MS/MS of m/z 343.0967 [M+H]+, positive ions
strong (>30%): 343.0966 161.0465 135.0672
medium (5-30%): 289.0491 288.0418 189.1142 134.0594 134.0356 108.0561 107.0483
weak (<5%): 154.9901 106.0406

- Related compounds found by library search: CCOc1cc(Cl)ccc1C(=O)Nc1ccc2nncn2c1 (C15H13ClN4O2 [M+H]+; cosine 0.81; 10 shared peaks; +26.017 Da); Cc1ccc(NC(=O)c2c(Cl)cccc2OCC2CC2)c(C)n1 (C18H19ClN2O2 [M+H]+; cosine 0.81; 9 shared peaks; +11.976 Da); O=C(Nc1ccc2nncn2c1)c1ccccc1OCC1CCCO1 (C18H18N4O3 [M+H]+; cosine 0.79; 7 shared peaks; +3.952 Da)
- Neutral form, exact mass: 342.0884
- Molecular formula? C17H15ClN4O2
- Which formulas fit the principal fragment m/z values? 289.0491 C13H10ClN4O2+; 161.0465 C7H5N4O+; 135.0672 C6H7N4+
- Substructure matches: amide; benzene ring; pyridine; aryl chloride
- Putative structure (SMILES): O=C(Nc1ccc2nncn2c1)c1c(Cl)cccc1OCC1CC1
- MS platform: Bruker timsTOF Pro 2
- Which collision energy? stepped 20/40/60 eV
- Collision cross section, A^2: 184.6
